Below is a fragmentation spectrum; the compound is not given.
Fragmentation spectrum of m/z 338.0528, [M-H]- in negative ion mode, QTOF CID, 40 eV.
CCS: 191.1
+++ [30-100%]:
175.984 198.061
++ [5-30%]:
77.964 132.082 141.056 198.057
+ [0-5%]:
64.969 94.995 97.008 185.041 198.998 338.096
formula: C15H17NO4S2
smiles: Cc1ccc(S(=O)(=O)NCCc2ccc(CC(=O)O)cc2)s1
